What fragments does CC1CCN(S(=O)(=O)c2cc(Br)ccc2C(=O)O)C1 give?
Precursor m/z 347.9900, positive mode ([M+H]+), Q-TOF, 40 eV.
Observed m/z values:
246.906|100 [C7H4BrO3S+] 273.917|95 [C8H5BrNO3S+] 198.940|40 [C7H4BrO2+] 261.917|33 [C7H5BrNO3S+] 243.906|29 [C7H3BrNO2S+] 209.955|26 182.945|21 [C7H4BrO+] 179.944|15 154.950|14 [C6H4Br+] 197.931|13 [C7H3BrO2+] 207.952|13
Ion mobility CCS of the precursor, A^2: 163.0
